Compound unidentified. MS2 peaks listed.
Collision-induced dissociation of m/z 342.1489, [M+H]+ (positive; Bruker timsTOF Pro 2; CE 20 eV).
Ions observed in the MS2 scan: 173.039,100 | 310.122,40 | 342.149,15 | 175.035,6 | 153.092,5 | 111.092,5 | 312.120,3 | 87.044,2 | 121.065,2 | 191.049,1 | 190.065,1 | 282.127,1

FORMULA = C15H23N3O4S
SMILES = COC(=O)C1C2CCC(C2)C1NS(=O)(=O)c1c(C)nn(C)c1C
